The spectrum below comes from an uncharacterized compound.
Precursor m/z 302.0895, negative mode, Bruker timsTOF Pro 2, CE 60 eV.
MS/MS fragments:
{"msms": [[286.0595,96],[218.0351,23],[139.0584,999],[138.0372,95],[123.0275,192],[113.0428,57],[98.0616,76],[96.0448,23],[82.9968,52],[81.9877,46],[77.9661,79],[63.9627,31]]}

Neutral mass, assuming [M-H]-: 302.0895 + 1.0073 = 303.0968 Da.
At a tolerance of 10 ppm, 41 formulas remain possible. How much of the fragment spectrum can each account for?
C11H15F2N5OS +0.8 ppm, 94%
C13H21NO3S2 +1.6 ppm, 99%
C8H16F3N5O2S -3.0 ppm, 100%
C9H20F2N3O2PS -4.7 ppm, 100%
C13H18FNO4S +9.0 ppm, 93%
Tie-break: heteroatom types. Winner C13H21NO3S2 (+1.6 ppm, RDBE 4); runner-up C8H16F3N5O2S needs more element kinds.
Explained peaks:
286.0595 C12H16NO3S2-, loss of CH4
139.0584 C8H11S-, loss of C5H9NO3S
123.0275 C7H7S-, loss of C6H13NO3S
98.0616 C5H8NO-, loss of C8H12O2S2
77.9661 NO2S-, loss of C13H20OS
Give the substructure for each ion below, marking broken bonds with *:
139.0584 *c1ccc(C(C)(C)C)s1
98.0616 *NC1CCCOC1
77.9661 *NS(*)(=O)=O
ID: CC(C)(C)c1ccc(S(=O)(=O)NC2CCCOC2)s1  FORMULA: C13H21NO3S2
